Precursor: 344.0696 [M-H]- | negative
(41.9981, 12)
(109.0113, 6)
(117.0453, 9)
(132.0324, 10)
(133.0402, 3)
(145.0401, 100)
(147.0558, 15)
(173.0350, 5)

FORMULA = C16H15N3O4S
SMILES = O=C(O)CC(NC(=O)Cn1c(=O)[nH]c2ccccc21)c1cccs1
INSTRUMENT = Orbitrap ID-X
COLLISION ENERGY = NCE 60%
